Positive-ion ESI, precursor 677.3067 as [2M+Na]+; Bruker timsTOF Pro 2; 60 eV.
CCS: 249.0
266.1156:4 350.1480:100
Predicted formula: C18H21N3O3
Report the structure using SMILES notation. Cc1noc(C(C)(C)NC(=O)c2oc3c(C)ccc(C)c3c2C)n1
